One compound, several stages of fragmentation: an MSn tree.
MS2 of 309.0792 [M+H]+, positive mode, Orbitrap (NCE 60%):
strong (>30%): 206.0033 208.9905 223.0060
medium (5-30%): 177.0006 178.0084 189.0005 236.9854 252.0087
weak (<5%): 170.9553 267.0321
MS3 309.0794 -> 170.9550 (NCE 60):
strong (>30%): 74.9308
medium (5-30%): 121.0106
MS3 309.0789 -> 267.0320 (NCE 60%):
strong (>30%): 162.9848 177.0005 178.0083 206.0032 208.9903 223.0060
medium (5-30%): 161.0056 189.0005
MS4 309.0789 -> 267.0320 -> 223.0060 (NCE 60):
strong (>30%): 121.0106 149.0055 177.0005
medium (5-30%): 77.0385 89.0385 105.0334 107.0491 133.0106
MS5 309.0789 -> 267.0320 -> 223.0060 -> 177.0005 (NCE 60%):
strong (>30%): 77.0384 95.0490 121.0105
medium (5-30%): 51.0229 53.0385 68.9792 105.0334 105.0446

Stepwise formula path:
C15H17O5S+ -(C3H6)-> C12H11O5S+ -(C2H4O)-> C10H7O4S+ -(CH2O2)-> C9H5O2S+
{"formula": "C15H16O5S", "class": "Isothiochromenes", "smiles": "COc1ccc2cc(C(=O)OC(C)C)sc(=O)c2c1OC"}
